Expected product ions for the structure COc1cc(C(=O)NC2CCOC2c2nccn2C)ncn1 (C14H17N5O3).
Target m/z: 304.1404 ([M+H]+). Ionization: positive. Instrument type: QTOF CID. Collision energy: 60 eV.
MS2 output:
81.045/9 = C4H5N2+, 83.061/15 = C4H7N2+, 95.061/36 = C5H7N2+, 107.061/19 = C6H7N2+, 109.040/13 = C5H5N2O+, 109.077/13 = C6H9N2+, 119.061/14 = C7H7N2+, 120.069/12 = C7H8N2+, 121.077/36 = C7H9N2+, 123.056/43 = C6H7N2O+, 123.093/15 = C7H11N2+, 133.077/36 = C8H9N2+, 134.073/12 = C7H8N3+, 148.088/23 = C8H10N3+, 151.088/10 = C8H11N2O+, 161.059/15, 163.075/13, 164.083/26 = C8H10N3O+, 174.067/9 = C9H8N3O+, 176.083/100 = C9H10N3O+
